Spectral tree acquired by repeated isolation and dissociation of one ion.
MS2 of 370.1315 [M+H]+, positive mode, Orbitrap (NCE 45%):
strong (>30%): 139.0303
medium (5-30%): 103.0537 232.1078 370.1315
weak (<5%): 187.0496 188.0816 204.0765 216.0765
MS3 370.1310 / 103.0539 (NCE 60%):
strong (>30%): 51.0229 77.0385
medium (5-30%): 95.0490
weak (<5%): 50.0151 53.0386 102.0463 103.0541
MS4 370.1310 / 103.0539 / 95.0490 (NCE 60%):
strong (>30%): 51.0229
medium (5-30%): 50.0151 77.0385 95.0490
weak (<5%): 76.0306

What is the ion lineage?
C20H21ClN3O2+, minus C12H14ClN3O2 gives C8H7+
1. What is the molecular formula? C20H20ClN3O2
2. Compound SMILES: CCOc1ccccc1-n1ccnc(NCCc2ccc(Cl)cc2)c1=O
3. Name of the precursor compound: 3-{[2-(4-chlorophenyl)ethyl]amino}-1-(2-ethoxyphenyl)-1,2-dihydropyrazin-2-one
